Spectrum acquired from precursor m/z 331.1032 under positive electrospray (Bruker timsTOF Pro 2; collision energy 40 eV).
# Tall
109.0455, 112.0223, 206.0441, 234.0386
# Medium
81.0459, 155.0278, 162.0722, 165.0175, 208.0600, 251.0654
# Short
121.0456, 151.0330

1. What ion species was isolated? [M+H]+
2. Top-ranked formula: C16H15FN4OS
3. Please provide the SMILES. c1(Cc2ccc(F)cc2)nc(C)c(C(=O)NCc2cc[nH]n2)s1
4. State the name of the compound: 2-[(4-fluorophenyl)methyl]-4-methyl-N-[(1H-pyrazol-3-yl)methyl]-1,3-thiazole-5-carboxamide
